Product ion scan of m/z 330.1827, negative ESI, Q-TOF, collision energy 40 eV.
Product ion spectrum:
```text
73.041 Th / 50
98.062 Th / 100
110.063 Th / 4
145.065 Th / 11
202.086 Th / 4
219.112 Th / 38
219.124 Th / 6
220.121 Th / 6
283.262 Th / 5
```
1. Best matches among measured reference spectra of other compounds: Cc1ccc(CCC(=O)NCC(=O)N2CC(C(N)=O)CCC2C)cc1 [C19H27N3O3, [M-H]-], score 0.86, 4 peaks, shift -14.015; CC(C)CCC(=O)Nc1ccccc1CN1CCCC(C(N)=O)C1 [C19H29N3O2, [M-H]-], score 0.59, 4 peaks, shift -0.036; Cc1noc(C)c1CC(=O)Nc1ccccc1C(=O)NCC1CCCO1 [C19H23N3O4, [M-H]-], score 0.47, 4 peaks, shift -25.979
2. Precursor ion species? [M-H]-
3. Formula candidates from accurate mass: C10H27ClFN7O2 (+0.3 ppm), C18H25N3O3 (+1.2 ppm), C16H30NO4P (-3.8 ppm), C18H25F4N (-7.1 ppm); 24 CHNOPSFCl formulas within 10 ppm
4. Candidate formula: C18H25N3O3
5. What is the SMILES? Cc1ccc(CCC(=O)NCC(=O)N2CCCC(C(N)=O)C2)cc1
